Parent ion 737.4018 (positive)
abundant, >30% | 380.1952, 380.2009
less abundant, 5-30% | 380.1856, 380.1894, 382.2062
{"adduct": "[2M+Na]+", "neutral_mass": "357.2052", "formula": "C20H27N3O3", "instrument": "Bruker timsTOF Pro 2", "collision_energy": "20 eV", "ccs": "280.8"}
